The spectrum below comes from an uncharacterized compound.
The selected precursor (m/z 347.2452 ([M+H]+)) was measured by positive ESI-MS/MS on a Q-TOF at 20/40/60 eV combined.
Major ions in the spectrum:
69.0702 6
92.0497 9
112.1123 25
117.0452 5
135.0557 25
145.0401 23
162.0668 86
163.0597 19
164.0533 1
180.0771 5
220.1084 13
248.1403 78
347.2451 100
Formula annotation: C19H30N4O2. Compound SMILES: c1nc(C(=O)NC(C)(C)CCN2CCCCCC2)cc(C)c1C(N)=O.
